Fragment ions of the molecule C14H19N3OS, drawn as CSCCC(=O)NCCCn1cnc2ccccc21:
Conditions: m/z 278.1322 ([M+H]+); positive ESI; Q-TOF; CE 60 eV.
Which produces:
strong (>30%): 75.0263 [C3H7S+]
medium (5-30%): 84.0446 [C4H6NO+] 112.0762 [C6H10NO+] 119.0609 [C7H7N2+]
weak (<5%): 92.0500 [C6H6N+] 98.0845 103.0213 [C4H7OS+] 118.0529 [C7H6N2+] 131.0606 [C8H7N2+]
CCS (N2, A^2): 163.8
